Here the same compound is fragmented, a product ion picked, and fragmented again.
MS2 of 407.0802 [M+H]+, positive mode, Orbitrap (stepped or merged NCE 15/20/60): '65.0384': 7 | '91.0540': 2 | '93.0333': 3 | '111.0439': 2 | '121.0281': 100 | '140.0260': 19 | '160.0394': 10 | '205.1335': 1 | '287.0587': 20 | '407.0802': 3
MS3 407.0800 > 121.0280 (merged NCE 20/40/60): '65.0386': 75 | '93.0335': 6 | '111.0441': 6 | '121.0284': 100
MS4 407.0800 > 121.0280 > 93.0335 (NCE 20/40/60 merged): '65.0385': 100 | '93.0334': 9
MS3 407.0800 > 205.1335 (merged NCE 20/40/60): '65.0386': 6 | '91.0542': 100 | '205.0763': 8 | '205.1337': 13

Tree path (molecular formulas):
C22H16ClN2O4+ -(C15H11ClN2O2)-> C7H5O2+ -(CO)-> C6H5O+
- Chemical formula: C22H15ClN2O4
- Compound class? Anilides
- Report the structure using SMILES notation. O=C(Nc1ccc(Cl)cc1CN1C(=O)c2ccccc2C1=O)c1ccccc1O
- Molecule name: CPPHA
